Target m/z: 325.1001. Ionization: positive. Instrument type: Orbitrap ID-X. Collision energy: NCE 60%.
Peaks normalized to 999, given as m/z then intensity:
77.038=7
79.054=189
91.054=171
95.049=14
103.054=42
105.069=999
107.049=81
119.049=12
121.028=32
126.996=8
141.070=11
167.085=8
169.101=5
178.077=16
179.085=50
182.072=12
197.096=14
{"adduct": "[M+H]+", "formula": "C18H16N2O2S", "smiles": "O=C(Nc1nccs1)c1ccccc1OCCc1ccccc1"}
